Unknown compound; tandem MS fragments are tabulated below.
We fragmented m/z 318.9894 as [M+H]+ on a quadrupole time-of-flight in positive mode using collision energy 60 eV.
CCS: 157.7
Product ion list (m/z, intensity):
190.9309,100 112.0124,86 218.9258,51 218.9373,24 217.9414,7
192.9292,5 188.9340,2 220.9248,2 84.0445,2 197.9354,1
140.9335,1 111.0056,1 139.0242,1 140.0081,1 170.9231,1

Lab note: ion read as [M+H]+, so M = 318.9894 - 1.0073 = 317.9821 Da.
Allowing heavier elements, C11H9BrF2N2O2 fits at +1.8 ppm (RDBE 7).
Assign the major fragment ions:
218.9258 C7H2BrF2O+, loss of C4H8N2O
217.9414 C7H3BrF2N+, loss of C4H7NO2
190.9309 C6H2BrF2+, loss of C5H8N2O2
112.0124 C6H2F2+, loss of C5H8BrN2O2
Which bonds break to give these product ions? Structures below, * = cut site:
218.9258 *C(=O)c1cc(F)cc(Br)c1F
190.9309 *c1cc(F)cc(Br)c1F
112.0124 *c1cc(F)cc(*)c1F
Everything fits 3-bromo-2,5-difluoro-N-[(3S)-2-oxopyrrolidin-3-yl]benzamide, C11H9BrF2N2O2, SMILES O=C(NC1CCNC1=O)c1cc(F)cc(Br)c1F.
